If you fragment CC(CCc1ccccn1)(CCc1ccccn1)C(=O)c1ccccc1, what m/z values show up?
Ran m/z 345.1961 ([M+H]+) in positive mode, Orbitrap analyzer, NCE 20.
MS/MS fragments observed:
#m/z|intensidad|asignación
106.065|69|C7H8N+
134.097|2|C9H12N+
212.107|3|
222.128|3|C16H16N+
234.128|2|C17H16N+
240.139|100|C16H18NO+
327.186|4|C23H23N2+
345.196|71|C23H25N2O+
